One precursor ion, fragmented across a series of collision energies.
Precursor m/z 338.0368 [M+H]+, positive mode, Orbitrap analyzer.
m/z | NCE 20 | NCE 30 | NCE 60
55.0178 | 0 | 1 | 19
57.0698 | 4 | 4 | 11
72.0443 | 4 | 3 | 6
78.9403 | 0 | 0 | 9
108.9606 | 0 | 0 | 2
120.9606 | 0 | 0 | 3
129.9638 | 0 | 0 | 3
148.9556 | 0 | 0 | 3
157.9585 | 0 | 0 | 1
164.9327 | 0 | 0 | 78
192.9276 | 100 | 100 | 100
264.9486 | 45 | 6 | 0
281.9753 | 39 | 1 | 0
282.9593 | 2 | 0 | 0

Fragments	281.9753 C9H10Cl2NO3S+, 264.9486 C9H7Cl2O3S+, 192.9276 C6H3Cl2OS+, 164.9327 C5H3Cl2S+, 57.0698 C4H9+, 55.0178 C3H3O+
Formula	C13H17Cl2NO3S
Smiles	CC(C)(C)NC(=O)CCS(=O)(=O)c1cc(Cl)ccc1Cl
